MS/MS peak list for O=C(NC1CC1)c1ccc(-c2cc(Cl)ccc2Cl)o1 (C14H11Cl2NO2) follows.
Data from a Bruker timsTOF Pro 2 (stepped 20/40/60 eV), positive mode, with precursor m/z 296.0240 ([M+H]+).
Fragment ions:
m/z	Abund	Annotation
182.9768	100	C9H5Cl2+
238.9666	83	C11H5Cl2O2+
148.0077	28	C9H5Cl+
113.0388	11
